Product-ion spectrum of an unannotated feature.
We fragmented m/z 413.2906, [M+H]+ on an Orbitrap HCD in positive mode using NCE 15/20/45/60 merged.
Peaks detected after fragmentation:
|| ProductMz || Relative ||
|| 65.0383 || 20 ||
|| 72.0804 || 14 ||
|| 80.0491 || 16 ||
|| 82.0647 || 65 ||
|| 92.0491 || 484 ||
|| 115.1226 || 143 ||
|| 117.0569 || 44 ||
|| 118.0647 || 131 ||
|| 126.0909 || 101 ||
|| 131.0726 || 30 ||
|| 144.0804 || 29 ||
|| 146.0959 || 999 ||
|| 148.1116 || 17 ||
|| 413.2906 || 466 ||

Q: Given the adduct [M+H]+, what is the neutral mass? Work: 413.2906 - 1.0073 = 412.2833 Da.
Accurate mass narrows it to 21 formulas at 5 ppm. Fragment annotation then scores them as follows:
C24H36N4O2 -1.2 ppm, 100%
C17H33FN10O +2.5 ppm, 100%
C17H36N10S -2.9 ppm, 95%
C21H37FN4O3 -4.0 ppm, 99%
Tie-break: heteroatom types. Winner C24H36N4O2 (-1.2 ppm, RDBE 9); runner-up C17H33FN10O needs more element kinds.
Peak-by-peak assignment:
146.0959 C10H12N+, loss of C14H25N3O2
126.0909 C7H12NO+, loss of C17H25N3O
118.0647 C8H8N+, loss of C16H29N3O2
117.0569 C8H7N+, loss of C16H30N3O2
115.1226 C6H15N2+, loss of C18H22N2O2
92.0491 C6H6N+, loss of C18H31N3O2
82.0647 C5H8N+, loss of C19H29N3O2
These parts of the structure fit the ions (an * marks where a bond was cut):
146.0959 *C1(c2cccnc2)CCCC1
115.1226 *N1CCN(CC)CC1
82.0647 *C1CCN(*)CC1
Assigned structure CCN1CCN(C(=O)CC2CCN(C(=O)C3(c4cccnc4)CCCC3)CC2)CC1; molecular formula C24H36N4O2.
